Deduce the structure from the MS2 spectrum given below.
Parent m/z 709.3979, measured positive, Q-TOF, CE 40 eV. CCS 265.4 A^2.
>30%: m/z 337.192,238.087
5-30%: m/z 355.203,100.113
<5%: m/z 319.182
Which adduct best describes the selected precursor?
[2M+H]+
Determine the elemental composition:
C21H26N2O3
Count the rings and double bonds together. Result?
10
SMILES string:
CCN(CC(C)(C)O)C(=O)c1ccc(C)c(NC(=O)c2ccccc2)c1
